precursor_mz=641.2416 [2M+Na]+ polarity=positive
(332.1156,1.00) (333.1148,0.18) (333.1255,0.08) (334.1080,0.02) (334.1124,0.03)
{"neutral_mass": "309.1259", "formula": "C13H19N5O2S", "precursor_ion": "C26H38N10NaO4S2+", "rdbe": "7", "instrument": "Bruker timsTOF Pro 2", "collision_energy": "20 eV", "ccs": "256.5"}
